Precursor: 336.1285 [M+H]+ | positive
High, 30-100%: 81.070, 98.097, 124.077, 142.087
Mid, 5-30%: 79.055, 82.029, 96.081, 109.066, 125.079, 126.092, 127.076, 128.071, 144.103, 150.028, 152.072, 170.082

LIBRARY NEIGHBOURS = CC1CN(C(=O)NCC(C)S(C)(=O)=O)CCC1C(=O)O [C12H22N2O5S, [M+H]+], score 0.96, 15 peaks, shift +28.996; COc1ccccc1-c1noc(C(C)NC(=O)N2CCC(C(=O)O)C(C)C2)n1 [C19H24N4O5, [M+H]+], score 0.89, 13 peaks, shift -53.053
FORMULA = C12H16F3N5O3
FRAGMENTS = 170.082 C8H12NO3+; 142.087 C7H12NO2+; 126.092 C7H12NO+; 98.097 C6H12N+; 81.070 C6H9+
SMILES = C(=O)(NCc1nc(C(F)(F)F)n[nH]1)N1CCC(C(=O)O)C(C)C1
INSTRUMENT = Bruker timsTOF Pro 2
COLLISION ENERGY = 40 eV
CCS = 173.8
